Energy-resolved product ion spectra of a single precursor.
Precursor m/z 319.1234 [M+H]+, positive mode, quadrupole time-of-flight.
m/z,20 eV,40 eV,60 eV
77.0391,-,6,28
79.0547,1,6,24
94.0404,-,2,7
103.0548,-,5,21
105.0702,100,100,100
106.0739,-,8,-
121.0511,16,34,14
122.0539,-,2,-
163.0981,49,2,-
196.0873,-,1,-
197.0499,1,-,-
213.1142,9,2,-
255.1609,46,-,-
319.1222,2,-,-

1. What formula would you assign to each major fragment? 105.0702 C8H9+; 103.0548 C8H7+; 79.0547 C6H7+; 77.0391 C6H5+
2. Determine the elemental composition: C15H18N4O2S
3. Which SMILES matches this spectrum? C(c1cccc(C)c1)S(=O)(=O)Nc1nn(C(C)C)cc1C#N
